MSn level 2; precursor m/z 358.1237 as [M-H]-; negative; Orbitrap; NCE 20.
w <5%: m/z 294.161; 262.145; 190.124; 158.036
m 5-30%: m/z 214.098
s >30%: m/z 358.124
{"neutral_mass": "359.1304", "precursor_ion": "C18H20N3O3S-", "fragments": "214.098 C12H12N3O-", "formula": "C18H21N3O3S", "rdbe": "10", "groups": "amide, sulfone, aniline nitrogen, benzene ring, pyridine", "smiles": "CN(c1ccccc1)c1ccc(C(=O)NC2CCS(=O)(=O)CC2)cn1"}
